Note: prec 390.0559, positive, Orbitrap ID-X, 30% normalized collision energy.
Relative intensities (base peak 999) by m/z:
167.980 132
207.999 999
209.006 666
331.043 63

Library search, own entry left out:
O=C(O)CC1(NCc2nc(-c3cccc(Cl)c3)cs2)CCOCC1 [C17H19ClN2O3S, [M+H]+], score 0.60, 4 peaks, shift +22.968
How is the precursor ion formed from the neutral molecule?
[M+H]+
Possible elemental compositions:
C11H12ClN7O7 (-0.1 ppm), C19H16ClNO4S (-0.6 ppm), C11H10F6N5O2P (+2.6 ppm), C15H17FNO6PS (-3.1 ppm); 93 CHNOPSFCl formulas within 5 ppm
Write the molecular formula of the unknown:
C19H16ClNO4S
Unsaturation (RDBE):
12
Elucidated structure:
Cc1cc(OCc2nc(-c3ccccc3Cl)cs2)ccc1OCC(=O)O
